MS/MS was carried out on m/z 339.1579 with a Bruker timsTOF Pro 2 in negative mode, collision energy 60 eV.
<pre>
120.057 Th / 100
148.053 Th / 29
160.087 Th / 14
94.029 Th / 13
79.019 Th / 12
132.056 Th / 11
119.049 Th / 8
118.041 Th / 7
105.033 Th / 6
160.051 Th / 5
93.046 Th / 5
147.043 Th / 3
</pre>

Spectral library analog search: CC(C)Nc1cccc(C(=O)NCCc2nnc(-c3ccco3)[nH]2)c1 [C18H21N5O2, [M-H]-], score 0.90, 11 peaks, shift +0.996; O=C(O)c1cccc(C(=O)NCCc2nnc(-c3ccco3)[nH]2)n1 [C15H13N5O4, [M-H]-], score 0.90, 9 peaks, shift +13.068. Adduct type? [M-H]-. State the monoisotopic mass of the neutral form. 340.1648. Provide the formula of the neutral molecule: C17H20N6O2. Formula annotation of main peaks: 160.087 C9H10N3-, 148.053 C7H6N3O-, 120.057 C6H6N3-. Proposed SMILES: CC(C)Nc1ncccc1C(=O)NCCc1nnc(-c2ccco2)[nH]1.
